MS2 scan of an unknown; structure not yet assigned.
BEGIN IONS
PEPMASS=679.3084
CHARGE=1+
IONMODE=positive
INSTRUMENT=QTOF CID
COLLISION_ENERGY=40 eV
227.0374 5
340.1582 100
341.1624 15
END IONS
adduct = [2M+H]+
formula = C17H25NO4S
smiles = COCCS(=O)(=O)c1ccc(C(=O)N2CCCC2C(C)C)cc1
